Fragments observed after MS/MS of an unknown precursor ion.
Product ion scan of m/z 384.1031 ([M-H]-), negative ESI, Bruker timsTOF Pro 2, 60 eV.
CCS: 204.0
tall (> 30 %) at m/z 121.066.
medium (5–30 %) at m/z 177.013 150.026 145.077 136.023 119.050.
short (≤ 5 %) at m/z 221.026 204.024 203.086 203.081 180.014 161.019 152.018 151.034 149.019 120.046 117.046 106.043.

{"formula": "C19H19N3O4S", "smiles": "Cc1ccc(OCC(=O)Nc2nc(-c3cc(C(N)=O)oc3C)cs2)cc1C"}
